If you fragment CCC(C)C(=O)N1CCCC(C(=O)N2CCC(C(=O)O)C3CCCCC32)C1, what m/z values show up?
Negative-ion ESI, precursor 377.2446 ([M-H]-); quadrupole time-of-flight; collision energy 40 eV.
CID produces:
"mass","Relative"
"100.0771","13"
"168.1396","6"
"182.1197","7"
"220.1707","100"
"232.1686","7"
"249.1975","63"
"333.2557","20"
"377.2431","20"
CCS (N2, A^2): 205.3
